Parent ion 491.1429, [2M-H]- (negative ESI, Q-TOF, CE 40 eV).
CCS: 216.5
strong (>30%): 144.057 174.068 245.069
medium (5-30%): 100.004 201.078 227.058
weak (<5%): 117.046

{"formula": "C11H10N4O3", "precursor_ion": "C22H19N8O6-", "smiles": "O=C(O)CNC(=O)c1cnn(-c2cccnc2)c1"}
